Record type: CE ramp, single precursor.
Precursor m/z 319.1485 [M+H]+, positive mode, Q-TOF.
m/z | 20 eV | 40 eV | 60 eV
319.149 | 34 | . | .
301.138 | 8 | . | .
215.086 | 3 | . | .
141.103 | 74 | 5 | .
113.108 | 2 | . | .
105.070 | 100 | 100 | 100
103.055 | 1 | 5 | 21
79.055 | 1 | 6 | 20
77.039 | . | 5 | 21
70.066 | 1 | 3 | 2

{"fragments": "141.103 C7H13N2O+, 105.070 C8H9+, 103.055 C8H7+, 79.055 C6H7+, 77.039 C6H5+", "formula": "C17H22N2O2S", "smiles": "C1CC(NC(=O)CSCc2ccc(C)cc2)C(=O)N1C1CC1", "name": "N-(1-cyclopropyl-2-oxopyrrolidin-3-yl)-2-{[(4-methylphenyl)methyl]sulfanyl}acetamide"}
